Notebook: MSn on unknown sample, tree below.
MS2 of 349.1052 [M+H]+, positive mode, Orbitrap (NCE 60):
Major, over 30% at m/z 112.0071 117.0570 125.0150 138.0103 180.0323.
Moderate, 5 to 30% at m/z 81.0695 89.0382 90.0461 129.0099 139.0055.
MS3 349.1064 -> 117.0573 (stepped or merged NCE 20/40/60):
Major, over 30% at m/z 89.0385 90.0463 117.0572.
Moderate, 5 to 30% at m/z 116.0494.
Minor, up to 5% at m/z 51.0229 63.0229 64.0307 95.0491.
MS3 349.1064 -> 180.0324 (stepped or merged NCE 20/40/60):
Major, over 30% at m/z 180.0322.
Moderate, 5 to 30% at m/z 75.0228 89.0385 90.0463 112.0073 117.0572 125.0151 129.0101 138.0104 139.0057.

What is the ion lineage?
C16H18ClN4O3+ -(C8H11ClN3O3)-> C8H7N+
C16H18ClN4O3+ -(C8H11NO3)-> C8H7ClN3+
So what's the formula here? C16H17ClN4O3
2D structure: O=C(O)C1CCC(NC(=O)c2cnnn2-c2ccccc2Cl)CC1
